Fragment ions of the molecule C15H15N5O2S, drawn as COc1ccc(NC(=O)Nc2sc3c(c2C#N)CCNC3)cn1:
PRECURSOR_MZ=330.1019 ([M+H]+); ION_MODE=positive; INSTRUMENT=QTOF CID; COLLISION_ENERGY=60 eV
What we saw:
76.0178,7
80.0369,12
91.0284,20
108.0321,58
119.0246,69
136.0273,100
151.0505,61
